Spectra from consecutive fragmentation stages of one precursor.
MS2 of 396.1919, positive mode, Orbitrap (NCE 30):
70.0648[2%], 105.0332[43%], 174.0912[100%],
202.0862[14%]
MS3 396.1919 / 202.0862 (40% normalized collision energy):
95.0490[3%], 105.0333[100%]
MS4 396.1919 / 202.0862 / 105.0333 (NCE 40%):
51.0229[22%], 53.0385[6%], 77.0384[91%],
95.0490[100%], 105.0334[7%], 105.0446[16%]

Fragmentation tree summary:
C22H26N3O4+, minus C10H14N2O2 gives C12H12NO2+, minus C5H7NO gives C7H5O+
{"adduct": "[M+H]+", "formula": "C22H25N3O4", "smiles": "O=C(NC1CCN(C(=O)c2ccoc2)CC1)C1CCCN1C(=O)c1ccccc1"}
